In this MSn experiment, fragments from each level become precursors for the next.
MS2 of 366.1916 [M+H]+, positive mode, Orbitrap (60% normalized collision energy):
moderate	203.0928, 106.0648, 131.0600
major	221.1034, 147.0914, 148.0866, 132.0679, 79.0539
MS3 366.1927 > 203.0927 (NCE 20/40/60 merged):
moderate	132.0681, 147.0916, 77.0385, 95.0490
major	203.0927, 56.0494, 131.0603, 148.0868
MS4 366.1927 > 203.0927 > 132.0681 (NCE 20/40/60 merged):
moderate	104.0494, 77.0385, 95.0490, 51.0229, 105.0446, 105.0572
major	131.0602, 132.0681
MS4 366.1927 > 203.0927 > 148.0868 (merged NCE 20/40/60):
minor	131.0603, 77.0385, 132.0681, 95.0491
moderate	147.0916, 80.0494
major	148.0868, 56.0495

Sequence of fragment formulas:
C20H24N5O2+ -(C10H13NO)-> C10H11N4O+ -(C2HNO)-> C8H10N3+
formula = C20H23N5O2
smiles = Cc1nn(C)c(C)c1-c1cc(C(=O)N2CCOC(c3ccccc3)C2)[nH]n1
